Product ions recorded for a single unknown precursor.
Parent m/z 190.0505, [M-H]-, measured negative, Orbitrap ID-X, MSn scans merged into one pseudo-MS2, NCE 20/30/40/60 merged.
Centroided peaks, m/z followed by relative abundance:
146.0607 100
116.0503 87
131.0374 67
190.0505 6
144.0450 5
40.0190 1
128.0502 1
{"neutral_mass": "191.0582", "formula": "C10H9NO3", "rdbe": "7", "smiles": "O=C(O)CN1C(=O)Cc2ccccc21", "name": "2-(2-oxo-2,3-dihydro-1H-indol-1-yl)acetic acid"}
